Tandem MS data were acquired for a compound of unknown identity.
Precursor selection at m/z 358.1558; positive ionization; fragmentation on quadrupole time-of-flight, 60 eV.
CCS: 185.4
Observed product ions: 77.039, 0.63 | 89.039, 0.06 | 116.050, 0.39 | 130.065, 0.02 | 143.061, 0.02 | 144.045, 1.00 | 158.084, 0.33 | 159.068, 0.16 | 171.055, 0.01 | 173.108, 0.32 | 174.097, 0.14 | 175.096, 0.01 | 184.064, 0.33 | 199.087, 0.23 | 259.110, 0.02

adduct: [M+H]+
formula: C22H19N3O2
smiles: c1(NC(=O)c2c(-c3ccccc3)noc2C)cc(CC)nc2ccccc12
name: N-(2-ethylquinolin-4-yl)-5-methyl-3-phenyl-1,2-oxazole-4-carboxamide
